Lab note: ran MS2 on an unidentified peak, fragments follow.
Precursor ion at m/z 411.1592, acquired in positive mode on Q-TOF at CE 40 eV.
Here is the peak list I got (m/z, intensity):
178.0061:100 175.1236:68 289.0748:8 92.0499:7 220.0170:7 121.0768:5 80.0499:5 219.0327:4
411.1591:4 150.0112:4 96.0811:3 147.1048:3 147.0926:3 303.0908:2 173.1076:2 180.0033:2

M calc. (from [M+H]+): 411.1592 - 1.0073 = 410.1519 Da
Formula: C22H23ClN4O2, +2.4 ppm, RDBE 13 (one of 169 candidates at 10 ppm).
How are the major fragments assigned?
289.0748 C15H14ClN2O2+, loss of C7H10N2
220.0170 C11H7ClNO2+, loss of C11H17N3
178.0061 C9H5ClNO+, loss of C13H19N3O
175.1236 C11H15N2+, loss of C11H9ClN2O2
92.0499 C6H6N+, loss of C16H18ClN3O2
Proposed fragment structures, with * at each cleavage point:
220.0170 *C(=O)c1c(-c2ccccc2Cl)noc1C
178.0061 *c1onc(-c2ccccc2Cl)c1*
175.1236 *C1CCN(Cc2ccncc2)CC1
92.0499 *Cc1ccncc1
The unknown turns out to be 3-(2-chlorophenyl)-5-methyl-N-{1-[(pyridin-4-yl)methyl]piperidin-4-yl}-1,2-oxazole-4-carboxamide; its formula is C22H23ClN4O2 and its SMILES is Cc1onc(-c2ccccc2Cl)c1C(=O)NC1CCN(Cc2ccncc2)CC1.
